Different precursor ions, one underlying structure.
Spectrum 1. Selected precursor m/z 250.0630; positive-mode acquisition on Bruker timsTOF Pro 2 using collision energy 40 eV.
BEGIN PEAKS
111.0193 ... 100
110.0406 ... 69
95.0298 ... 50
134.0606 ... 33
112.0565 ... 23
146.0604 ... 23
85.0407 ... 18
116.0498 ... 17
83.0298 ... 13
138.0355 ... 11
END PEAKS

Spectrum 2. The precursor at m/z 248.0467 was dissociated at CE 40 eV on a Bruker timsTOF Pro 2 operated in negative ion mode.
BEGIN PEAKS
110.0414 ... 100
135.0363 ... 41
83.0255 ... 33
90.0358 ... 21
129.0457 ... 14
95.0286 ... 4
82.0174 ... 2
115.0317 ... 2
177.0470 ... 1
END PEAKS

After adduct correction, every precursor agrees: 249.0557 from 250.0630 as [M+H]+; 249.0540 from 248.0467 as [M-H]-.
Question: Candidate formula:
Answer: C11H8FN3O3
Question: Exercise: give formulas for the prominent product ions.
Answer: from the [M+H]+ precursor, 112.0565 C6H7FN+; 111.0193 C4H3N2O2+; 110.0406 C6H5FN+; 95.0298 C6H4F+; 85.0407 C3H5N2O+
Question: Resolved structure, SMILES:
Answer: O=C(Nc1cccc(F)c1)C(=O)Nc1ccon1
